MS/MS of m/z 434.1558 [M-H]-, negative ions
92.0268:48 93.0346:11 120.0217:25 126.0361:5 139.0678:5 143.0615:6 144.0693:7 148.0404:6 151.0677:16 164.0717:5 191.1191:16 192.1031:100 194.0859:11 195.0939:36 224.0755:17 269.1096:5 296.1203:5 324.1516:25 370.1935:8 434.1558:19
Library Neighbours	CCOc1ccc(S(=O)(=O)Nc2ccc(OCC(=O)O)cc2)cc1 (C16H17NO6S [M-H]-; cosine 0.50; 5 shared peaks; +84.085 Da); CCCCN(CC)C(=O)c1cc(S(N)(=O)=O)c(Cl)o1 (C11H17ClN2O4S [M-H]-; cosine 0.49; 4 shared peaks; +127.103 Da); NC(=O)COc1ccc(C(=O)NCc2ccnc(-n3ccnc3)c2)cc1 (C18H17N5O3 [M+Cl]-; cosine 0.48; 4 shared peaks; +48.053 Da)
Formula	C21H26FN3O4S
Fragments	224.0755 C11H14NO2S-, 195.0939 C10H12FN2O-, 151.0677 C8H8FN2-
Smiles	CCN(CC)C(=O)c1ccc(S(=O)(=O)Nc2cc(F)cc(N3CCOCC3)c2)cc1
Instrument	Orbitrap ID-X, MSn scans merged into one pseudo-MS2
Collision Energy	NCE 20/40/60 merged
